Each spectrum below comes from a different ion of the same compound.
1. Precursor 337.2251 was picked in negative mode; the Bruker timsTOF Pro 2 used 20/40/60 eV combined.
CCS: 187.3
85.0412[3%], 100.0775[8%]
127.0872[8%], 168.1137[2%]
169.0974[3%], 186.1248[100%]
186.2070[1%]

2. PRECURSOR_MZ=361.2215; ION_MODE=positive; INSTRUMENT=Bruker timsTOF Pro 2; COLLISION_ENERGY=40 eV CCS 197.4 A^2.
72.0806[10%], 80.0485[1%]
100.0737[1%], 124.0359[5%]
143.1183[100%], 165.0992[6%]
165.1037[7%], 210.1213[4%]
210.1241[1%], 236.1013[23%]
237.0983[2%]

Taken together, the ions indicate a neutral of 338.2324 from 337.2251 as [M-H]-; 338.2323 from 361.2215 as [M+Na]+.
formula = C17H30N4O3
fragments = from the [M-H]- precursor, 186.1248 C8H16N3O2-, 127.0872 C6H11N2O-, 100.0775 C5H10NO-
smiles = CC(C)NC(=O)CN(C)CC(=O)NC(=O)NCCC1=CCCCC1
name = 2-{[2-({[2-(cyclohex-1-en-1-yl)ethyl]carbamoyl}amino)-2-oxoethyl](methyl)amino}-N-(propan-2-yl)acetamide
